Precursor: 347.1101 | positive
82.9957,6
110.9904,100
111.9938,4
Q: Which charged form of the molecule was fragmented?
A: [M+H]+
Q: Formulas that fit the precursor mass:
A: C9H17F3N6O3S (-1.9 ppm), C14H22N2O4S2 (+2.1 ppm), C13H19ClN4O5 (-4.5 ppm), C22H15FO3 (+6.6 ppm); 95 CHNOPSFCl formulas within 10 ppm
Q: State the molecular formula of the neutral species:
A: C14H22N2O4S2
Q: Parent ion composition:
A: C14H23N2O4S2+
Q: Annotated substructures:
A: amide; alcohol; sulfonamide; piperidine; thiophene
Q: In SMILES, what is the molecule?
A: CC(O)CNS(=O)(=O)CC1CCCN(C(=O)c2cccs2)C1
Q: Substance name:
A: N-(2-hydroxypropyl)-1-[1-(thiophene-2-carbonyl)piperidin-3-yl]methanesulfonamide
Q: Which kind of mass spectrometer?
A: Bruker timsTOF Pro 2
Q: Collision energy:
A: 60 eV
Q: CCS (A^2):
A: 177.2
